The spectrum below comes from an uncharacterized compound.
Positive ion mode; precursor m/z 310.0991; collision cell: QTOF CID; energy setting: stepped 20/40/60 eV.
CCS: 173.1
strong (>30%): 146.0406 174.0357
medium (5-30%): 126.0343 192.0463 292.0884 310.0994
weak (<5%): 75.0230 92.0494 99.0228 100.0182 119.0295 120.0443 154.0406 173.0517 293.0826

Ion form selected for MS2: [M+H]+. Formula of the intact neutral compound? C17H12FN3O2. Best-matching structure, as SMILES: NC(=O)c1cccc(NC(=O)c2cc(F)cc3cccnc23)c1. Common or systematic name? N-(3-carbamoylphenyl)-6-fluoroquinoline-8-carboxamide.
